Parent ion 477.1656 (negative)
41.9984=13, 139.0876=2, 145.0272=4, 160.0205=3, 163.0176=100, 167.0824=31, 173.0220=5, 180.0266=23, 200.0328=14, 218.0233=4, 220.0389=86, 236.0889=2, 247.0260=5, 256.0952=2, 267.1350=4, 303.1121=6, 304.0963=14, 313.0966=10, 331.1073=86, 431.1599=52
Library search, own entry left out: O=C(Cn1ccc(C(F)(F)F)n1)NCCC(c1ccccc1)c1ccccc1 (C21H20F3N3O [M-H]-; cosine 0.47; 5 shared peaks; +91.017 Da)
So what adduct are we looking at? [M+HCOO]-
Formula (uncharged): C20H24F4N2O4
Determine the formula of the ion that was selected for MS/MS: C21H25F4N2O6-
Major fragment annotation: 431.1599 C20H23F4N2O4-; 331.1073 C15H15F4N2O2-; 220.0389 C9H6F4NO-; 167.0824 C8H11N2O2-; 163.0176 C7H3F4-
Losses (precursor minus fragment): CH2O2 (formic acid from the adduct) to 431.1599
What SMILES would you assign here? CC(C)(C)OC(=O)N1CCC(C(=O)NCC(=O)c2ccc(F)c(C(F)(F)F)c2)CC1
Which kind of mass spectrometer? Orbitrap ID-X, MSn scans merged into one pseudo-MS2
Which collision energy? merged NCE 15/20/40/60
